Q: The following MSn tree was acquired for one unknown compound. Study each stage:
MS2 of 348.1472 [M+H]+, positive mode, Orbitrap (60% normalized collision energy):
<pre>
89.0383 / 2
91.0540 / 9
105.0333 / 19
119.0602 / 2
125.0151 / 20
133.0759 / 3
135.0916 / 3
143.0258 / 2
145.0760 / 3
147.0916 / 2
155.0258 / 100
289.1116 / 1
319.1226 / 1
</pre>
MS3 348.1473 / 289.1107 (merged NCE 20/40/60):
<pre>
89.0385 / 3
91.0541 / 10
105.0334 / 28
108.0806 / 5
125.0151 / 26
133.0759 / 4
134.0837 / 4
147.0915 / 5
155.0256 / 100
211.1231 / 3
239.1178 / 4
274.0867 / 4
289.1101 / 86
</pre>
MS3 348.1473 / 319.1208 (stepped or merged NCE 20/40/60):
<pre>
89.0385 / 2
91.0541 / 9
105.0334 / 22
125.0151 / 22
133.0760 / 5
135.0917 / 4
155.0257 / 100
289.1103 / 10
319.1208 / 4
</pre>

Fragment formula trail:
C18H23ClN3O2+, minus C2H5NO gives C16H18ClN2O+
C18H23ClN3O2+, minus CH3N gives C17H20ClN2O2+
1. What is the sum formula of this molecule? C18H22ClN3O2
2. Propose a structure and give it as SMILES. COc1cccc(Cn2cnc3c2CCNC32CCOCC2)c1Cl
